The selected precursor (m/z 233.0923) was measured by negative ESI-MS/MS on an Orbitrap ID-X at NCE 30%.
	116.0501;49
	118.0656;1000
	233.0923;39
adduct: [M-H]-
neutral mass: 234.1004
formula: C12H14N2O3
smiles: CCN1C(=O)CC(C(=O)O)C1c1cccnc1
